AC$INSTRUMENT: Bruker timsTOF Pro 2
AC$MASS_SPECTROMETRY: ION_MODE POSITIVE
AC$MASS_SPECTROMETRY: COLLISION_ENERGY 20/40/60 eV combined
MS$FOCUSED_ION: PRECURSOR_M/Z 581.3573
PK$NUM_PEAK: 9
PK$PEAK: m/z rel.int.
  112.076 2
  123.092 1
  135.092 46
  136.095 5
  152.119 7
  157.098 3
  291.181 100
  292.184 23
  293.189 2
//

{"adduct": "[2M+H]+", "formula": "C15H22N4O2", "fragments": "291.181 C15H23N4O2+; 157.098 C7H13N2O2+; 152.119 C8H14N3+; 135.092 C8H11N2+", "smiles": "C(=O)(NCc1[nH]nc2c1CCCC2)C1CC(C)CC(=O)N1"}
